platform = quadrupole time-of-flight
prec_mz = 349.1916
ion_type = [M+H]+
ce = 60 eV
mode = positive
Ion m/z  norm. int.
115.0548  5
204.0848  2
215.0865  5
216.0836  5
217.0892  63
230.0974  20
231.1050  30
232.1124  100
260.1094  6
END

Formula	C22H24N2O2
Name	N-(4-hydroxybutan-2-yl)-2-(2-methyl-4-phenylquinolin-3-yl)acetamide
Smiles	Cc1nc2ccccc2c(-c2ccccc2)c1CC(=O)NC(C)CCO
